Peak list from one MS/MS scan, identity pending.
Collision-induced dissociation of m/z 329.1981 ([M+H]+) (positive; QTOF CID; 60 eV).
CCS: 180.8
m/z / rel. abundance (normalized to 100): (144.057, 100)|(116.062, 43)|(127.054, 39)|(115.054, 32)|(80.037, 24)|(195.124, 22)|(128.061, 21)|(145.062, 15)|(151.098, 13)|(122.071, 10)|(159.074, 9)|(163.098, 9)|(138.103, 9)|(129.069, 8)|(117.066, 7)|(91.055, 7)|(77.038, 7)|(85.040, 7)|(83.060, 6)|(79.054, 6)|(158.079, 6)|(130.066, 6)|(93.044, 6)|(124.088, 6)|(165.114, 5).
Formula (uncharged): C18H24N4O2
Structural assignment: n1nc(CC)c(CC)nc1N1CC(O)CC1c1cccc(OC)c1
